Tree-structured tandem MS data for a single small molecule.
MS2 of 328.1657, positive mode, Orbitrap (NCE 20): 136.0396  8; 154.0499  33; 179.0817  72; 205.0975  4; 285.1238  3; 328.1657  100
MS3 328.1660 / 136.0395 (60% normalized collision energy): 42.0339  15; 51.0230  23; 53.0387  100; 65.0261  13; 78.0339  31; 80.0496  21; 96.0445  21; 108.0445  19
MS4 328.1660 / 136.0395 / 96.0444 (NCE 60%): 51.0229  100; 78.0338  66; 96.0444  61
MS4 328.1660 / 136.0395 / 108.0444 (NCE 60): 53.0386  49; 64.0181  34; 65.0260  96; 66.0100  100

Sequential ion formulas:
C18H22N3O3+, minus C11H16N2O gives C7H6NO2+, minus C2O gives C5H6NO+
C18H22N3O3+, minus C11H16N2O gives C7H6NO2+, minus CO gives C6H6NO+
Q: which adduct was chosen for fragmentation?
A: [M+H]+
Q: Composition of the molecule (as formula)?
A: C18H21N3O3
Q: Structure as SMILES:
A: COc1ccccc1N1CCN(C(=O)c2cccn(C)c2=O)CC1
